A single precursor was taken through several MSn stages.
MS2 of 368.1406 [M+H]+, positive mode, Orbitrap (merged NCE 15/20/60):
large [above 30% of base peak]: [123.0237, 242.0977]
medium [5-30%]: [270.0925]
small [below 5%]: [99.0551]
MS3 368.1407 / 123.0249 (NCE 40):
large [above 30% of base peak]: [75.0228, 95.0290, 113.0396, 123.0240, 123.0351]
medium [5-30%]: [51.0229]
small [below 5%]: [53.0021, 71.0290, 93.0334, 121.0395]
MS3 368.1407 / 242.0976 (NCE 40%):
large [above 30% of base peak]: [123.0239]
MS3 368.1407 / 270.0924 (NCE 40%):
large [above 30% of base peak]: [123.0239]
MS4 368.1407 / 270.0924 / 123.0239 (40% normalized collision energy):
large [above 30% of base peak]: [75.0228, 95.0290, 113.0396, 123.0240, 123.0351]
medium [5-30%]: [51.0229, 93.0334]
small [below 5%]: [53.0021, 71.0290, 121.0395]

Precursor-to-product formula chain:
C20H19FN3O3+, minus C13H15N3O2 gives C7H4FO+
C20H19FN3O3+, minus C5H6N2O2 gives C15H13FNO+
C20H19FN3O3+, minus C4H6N2O gives C16H13FNO2+, minus C9H9NO gives C7H4FO+
{"formula": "C20H18FN3O3", "smiles": "Cc1cc(NC(=O)C(Cc2ccccc2)NC(=O)c2ccccc2F)no1"}
